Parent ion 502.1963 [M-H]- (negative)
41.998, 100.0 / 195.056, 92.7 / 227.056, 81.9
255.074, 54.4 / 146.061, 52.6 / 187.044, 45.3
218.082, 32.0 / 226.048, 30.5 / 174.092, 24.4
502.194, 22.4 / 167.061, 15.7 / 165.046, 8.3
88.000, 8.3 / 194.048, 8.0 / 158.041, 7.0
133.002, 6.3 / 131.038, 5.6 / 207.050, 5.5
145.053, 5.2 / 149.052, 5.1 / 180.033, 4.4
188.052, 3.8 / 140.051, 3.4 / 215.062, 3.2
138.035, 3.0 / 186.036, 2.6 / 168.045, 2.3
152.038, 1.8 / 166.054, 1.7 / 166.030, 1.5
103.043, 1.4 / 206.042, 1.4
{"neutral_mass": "503.2032", "formula": "C26H28F3N3O4", "fragments": "226.048 C11H7F3NO-, 218.082 C12H12NO3-, 174.092 C11H12NO-, 146.061 C9H8NO-, 41.998 CNO-", "smiles": "c1cc(C(=O)NCCC(=O)O)ccc1C(CCC)Oc1cc(C)c(-n2cc(C(F)(F)F)cn2)c(C)c1", "name": "glucagon receptor antagonists-4", "instrument": "Orbitrap ID-X, MSn scans merged into one pseudo-MS2", "collision_energy": "merged NCE 20/40/45/60"}
